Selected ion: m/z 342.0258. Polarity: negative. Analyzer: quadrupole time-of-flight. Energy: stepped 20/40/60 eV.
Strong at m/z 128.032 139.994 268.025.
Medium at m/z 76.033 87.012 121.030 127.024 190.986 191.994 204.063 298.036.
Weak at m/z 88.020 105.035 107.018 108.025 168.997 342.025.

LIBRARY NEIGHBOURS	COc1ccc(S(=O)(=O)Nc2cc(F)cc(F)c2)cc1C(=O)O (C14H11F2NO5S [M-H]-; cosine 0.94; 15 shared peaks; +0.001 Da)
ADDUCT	[M-H]-
FORMULA	C14H11F2NO5S
SMILES	c1c(S(=O)(=O)Nc2ccc(F)c(F)c2)ccc(OC)c1C(=O)O
